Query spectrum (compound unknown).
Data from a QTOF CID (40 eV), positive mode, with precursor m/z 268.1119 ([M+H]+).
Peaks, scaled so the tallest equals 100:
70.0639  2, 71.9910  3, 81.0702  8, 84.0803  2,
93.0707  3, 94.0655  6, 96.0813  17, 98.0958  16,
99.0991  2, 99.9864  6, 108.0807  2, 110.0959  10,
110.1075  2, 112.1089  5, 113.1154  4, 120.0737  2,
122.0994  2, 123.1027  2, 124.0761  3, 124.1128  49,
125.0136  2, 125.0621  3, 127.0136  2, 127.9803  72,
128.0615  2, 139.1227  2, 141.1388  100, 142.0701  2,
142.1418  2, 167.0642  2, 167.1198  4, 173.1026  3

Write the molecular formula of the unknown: C12H17N3O2S. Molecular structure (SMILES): CN1CCC2(CCN(C(=O)c3csc(=O)[nH]3)C2)C1. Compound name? 4-{7-methyl-2,7-diazaspiro[4.4]nonane-2-carbonyl}-2,3-dihydro-1,3-thiazol-2-one.
